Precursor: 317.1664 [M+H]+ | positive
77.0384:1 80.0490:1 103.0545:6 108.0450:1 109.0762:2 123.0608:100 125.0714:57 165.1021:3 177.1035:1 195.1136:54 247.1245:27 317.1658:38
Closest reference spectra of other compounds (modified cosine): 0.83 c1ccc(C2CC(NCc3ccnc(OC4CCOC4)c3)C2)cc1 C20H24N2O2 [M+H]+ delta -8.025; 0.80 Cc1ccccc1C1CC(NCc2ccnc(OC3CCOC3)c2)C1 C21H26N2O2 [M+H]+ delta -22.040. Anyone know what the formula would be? C18H21FN2O2. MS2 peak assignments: 247.1245 C14H16FN2O+, 195.1136 C10H15N2O2+, 125.0714 C6H9N2O+, 123.0608 C8H8F+, 103.0545 C8H7+. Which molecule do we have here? [1-(3-fluorophenyl)ethyl]({[2-(oxolan-3-yloxy)pyridin-4-yl]methyl})amine. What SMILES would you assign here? CC(NCc1ccnc(OC2CCOC2)c1)c1cccc(F)c1. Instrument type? Bruker timsTOF Pro 2. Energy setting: 20 eV. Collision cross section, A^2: 184.9.
